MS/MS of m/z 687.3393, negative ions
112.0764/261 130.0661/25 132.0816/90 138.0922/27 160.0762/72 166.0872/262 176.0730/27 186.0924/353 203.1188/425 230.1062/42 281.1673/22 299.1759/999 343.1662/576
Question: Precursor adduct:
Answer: [2M-H]-
Question: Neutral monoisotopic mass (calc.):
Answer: 344.1736
Question: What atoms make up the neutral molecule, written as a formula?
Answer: C19H24N2O4
Question: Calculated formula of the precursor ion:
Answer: C38H47N4O8-
Question: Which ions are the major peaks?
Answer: 343.1662 C19H23N2O4-, 299.1759 C18H23N2O2-, 203.1188 C12H15N2O-
Question: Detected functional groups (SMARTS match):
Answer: carboxylic acid; amide; benzene ring
Question: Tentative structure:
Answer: CC(NC(=O)C1CCCC1)C(=O)N1CCc2c(cccc2C(=O)O)C1
Question: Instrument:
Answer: Bruker timsTOF Pro 2
Question: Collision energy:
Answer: 60 eV
Question: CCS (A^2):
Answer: 259.4
